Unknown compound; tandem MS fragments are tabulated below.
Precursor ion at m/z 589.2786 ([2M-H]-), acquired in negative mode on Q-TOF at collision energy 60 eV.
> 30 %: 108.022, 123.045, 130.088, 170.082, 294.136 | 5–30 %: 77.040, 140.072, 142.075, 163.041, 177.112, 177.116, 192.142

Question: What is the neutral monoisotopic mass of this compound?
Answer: 295.1420
Question: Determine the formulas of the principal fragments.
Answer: 294.136 C15H20NO5-, 170.082 C8H12NO3-, 130.088 C6H12NO2-, 123.045 C7H7O2-, 108.022 C6H4O2-
Question: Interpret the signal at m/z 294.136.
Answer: C15H20NO5-
Question: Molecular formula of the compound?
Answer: C15H21NO5
Question: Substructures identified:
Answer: carboxylic acid; amide; methoxy; benzene ring
Question: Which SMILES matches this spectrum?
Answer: c1(OC)ccc(OCC(=O)NC(CC(C)C)C(=O)O)cc1
Question: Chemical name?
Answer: 2-[2-(4-methoxyphenoxy)acetamido]-4-methylpentanoic acid
